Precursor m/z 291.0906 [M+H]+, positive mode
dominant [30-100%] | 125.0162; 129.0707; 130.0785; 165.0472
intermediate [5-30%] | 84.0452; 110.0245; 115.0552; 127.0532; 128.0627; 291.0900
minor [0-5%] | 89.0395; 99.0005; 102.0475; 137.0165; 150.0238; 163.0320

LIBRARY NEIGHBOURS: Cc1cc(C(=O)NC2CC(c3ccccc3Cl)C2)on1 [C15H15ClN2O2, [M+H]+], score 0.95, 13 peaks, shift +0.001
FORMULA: C15H15ClN2O2
NAME: 5-methyl-N-[(1r,3r)-3-(4-chlorophenyl)cyclobutyl]-1,3-oxazole-2-carboxamide
SMILES: Cc1cnc(C(=O)NC2CC(c3ccc(Cl)cc3)C2)o1
INSTRUMENT: Bruker timsTOF Pro 2
COLLISION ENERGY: stepped 20/40/60 eV
CCS: 178.4
